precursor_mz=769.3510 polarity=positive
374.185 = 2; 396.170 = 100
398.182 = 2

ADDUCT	[2M+Na]+
NEUTRAL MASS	373.1802
FORMULA	C20H24FN3O3
PRECURSOR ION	C40H48F2N6NaO6+
INSTRUMENT	Bruker timsTOF Pro 2
COLLISION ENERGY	40 eV
CCS	273.1
